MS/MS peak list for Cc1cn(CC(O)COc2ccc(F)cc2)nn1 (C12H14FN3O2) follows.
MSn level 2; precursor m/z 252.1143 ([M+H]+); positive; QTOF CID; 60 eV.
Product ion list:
73.0080 Th, 3 / 74.0160 Th, 21 / 75.0236 Th, 42 / 77.0394 Th, 27 / 83.0301 Th, 18 <C5H4F+> / 84.0564 Th, 45 <C3H6N3+> / 91.0547 Th, 2 <C7H7+> / 95.0298 Th, 100 <C6H4F+> / 96.0560 Th, 3 <C4H6N3+> / 97.0456 Th, 5 <C6H6F+> / 97.0637 Th, 6 / 103.0551 Th, 6 / 109.0455 Th, 4 <C7H6F+> / 112.0327 Th, 15 / 123.0360 Th, 4
